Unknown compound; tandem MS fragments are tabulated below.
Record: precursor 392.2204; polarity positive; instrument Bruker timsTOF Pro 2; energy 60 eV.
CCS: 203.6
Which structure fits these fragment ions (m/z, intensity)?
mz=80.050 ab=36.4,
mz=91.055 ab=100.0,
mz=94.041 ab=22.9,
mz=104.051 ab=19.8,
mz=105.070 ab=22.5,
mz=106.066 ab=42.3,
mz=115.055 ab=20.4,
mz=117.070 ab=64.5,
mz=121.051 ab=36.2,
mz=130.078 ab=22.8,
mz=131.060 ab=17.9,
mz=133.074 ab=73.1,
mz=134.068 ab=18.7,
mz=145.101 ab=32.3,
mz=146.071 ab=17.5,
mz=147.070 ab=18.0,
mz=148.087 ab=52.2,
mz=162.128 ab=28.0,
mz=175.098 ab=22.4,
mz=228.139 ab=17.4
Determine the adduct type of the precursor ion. [M+H]+. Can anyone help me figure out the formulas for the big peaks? 145.101 C11H13+, 117.070 C9H9+, 106.066 C7H8N+, 91.055 C7H7+, 80.050 C5H6N+. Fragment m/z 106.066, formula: C7H8N+. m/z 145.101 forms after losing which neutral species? C10H13N7O. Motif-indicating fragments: 91.055 = benzyl/tropylium. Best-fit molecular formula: C21H25N7O. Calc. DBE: 13. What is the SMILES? O=C(C1CCN(c2cncc3nnnn23)CC1)N1CCC(c2ccccc2)CC1.
